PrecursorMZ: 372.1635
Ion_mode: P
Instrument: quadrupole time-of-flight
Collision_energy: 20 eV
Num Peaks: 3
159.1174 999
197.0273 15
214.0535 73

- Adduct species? [M+H]+
- Parent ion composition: C21H26NO3S+
- Determine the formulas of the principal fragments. 214.0535 C9H12NO3S+, 159.1174 C12H15+
- what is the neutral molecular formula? C21H25NO3S
- Total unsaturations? 10
- What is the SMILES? Cc1ccc(C(=O)NC(C)c2ccc3c(c2)CCCC3)cc1S(C)(=O)=O
